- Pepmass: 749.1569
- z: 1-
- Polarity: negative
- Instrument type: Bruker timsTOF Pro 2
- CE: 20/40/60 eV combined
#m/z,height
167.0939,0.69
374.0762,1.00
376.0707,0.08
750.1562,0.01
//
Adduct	[2M-H]-
Formula	C16H17N5O2S2
Rdbe	11
Smiles	O=C(Cc1csc(-c2cccs2)n1)N1CCC(c2nc(=O)[nH][nH]2)CC1
Name	5-(1-{2-[2-(thiophen-2-yl)-1,3-thiazol-4-yl]acetyl}piperidin-4-yl)-2,3-dihydro-1H-1,2,4-triazol-3-one
